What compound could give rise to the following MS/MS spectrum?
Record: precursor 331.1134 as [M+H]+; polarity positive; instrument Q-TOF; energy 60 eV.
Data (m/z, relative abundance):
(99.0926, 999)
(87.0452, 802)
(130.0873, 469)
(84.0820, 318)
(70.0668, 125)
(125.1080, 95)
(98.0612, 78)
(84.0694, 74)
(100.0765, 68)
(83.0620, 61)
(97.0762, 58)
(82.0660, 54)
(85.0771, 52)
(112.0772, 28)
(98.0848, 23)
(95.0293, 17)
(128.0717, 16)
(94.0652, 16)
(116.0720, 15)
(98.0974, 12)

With [M+H]+ as the ion type, we get M = 331.1134 - 1.0073 = 330.1061.
Tolerance 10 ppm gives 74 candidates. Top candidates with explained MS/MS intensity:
C9H14F4N6O3 -0.7 ppm, 100%
C12H13F3N6O2 +2.8 ppm, 100%
C14H19FN2O4S +3.5 ppm, 100%
Fragment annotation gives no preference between C14H19FN2O4S and C9H14F4N6O3; C14H19FN2O4S is the formula (+3.5 ppm, RDBE 6).
Given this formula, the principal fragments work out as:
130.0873 C6H12NO2+, loss of C8H8FNO2S
125.1080 C7H13N2+, loss of C7H7FO4S
99.0926 C5H11N2+, loss of C9H9FO4S
98.0612 C5H8NO+, loss of C9H12FNO3S
87.0452 C4H7O2+, loss of C10H13FN2O2S
84.0820 C5H10N+, loss of C9H10FNO4S
70.0668 C4H8N+, loss of C10H12FNO4S
Which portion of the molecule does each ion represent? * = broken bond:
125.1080 *CCCN1CCN(*)CC1
99.0926 *CN1CCN(*)CC1
87.0452 *CCCC(=O)O
Solution: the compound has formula C14H19FN2O4S and SMILES O=C(O)CCCN1CCN(S(=O)(=O)c2ccccc2F)CC1.
